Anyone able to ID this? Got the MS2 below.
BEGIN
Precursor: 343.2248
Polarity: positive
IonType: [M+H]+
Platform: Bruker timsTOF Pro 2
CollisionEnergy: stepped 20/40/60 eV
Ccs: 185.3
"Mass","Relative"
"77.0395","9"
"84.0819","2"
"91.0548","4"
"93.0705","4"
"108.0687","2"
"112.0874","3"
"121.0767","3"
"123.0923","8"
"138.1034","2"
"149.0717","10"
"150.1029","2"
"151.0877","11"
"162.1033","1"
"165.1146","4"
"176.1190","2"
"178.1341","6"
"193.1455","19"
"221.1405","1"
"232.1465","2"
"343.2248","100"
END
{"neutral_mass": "342.2168", "precursor_ion": "C18H27N6O+", "fragments": "193.1455 C10H17N4+; 178.1341 C10H16N3+; 165.1146 C8H13N4+; 151.0877 C8H11N2O+; 149.0717 C8H9N2O+; 123.0923 C7H11N2+; 121.0767 C7H9N2+; 112.0874 C5H10N3+", "formula": "C18H26N6O", "rdbe": "9", "groups": "amide, piperidine", "smiles": "CCc1nnc(C)cc1C(=O)N1CCCCC1c1n[nH]c(C(C)C)n1", "name": "3-ethyl-6-methyl-4-{2-[5-(propan-2-yl)-1H-1,2,4-triazol-3-yl]piperidine-1-carbonyl}pyridazine"}
